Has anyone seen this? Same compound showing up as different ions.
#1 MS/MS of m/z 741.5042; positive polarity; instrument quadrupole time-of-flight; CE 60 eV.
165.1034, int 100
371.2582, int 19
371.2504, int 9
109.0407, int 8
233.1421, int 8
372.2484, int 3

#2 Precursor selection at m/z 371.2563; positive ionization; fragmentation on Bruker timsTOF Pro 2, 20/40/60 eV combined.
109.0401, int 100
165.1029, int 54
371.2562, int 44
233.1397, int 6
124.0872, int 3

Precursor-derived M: 370.2485 from 741.5042 as [2M+H]+, 370.2490 from 371.2563 as [M+H]+.
What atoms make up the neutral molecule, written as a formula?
C20H30N6O
Peak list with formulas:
from the [M+H]+ precursor, 233.1397 C12H17N4O+, 165.1029 C9H13N2O+, 109.0401 C5H5N2O+
In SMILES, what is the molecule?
CCC(C)n1ncc(C(=O)N2CCC(N(C)c3ccc(C)nn3)CC2)c1C
